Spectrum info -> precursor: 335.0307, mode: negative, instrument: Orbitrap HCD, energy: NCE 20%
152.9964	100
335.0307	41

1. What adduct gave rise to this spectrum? [M+Cl]-
2. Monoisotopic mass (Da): 300.0625
3. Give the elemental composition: C11H13ClN4O4
4. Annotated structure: CC1(O)C(O)C(CO)OC1n1cnc2c(Cl)ncnc21
